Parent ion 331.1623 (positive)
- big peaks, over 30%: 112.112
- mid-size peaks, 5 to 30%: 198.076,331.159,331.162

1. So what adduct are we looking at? [M+H]+
2. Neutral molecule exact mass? 330.1555
3. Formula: C16H21F3N2O2
4. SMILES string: CC1(C)CCCNC1C(=O)NCc1ccccc1OC(F)(F)F
5. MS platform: Orbitrap ID-X
6. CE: 20% (normalized)
